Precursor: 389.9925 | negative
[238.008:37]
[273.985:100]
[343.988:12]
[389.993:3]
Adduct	[M+HCOO]-
Formula	C12H9Cl2F4NO2
Neutral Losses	CH2O2 (formic acid from the adduct) to 343.988
Groups	amide; alcohol; benzene ring; pyrrolidine; trifluoromethyl; aryl fluoride; aryl chloride
Smiles	O=C(c1cc(F)c(Cl)cc1Cl)N1CCC(O)(C(F)(F)F)C1
Instrument	Bruker timsTOF Pro 2
Collision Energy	20 eV
Ccs	171.6
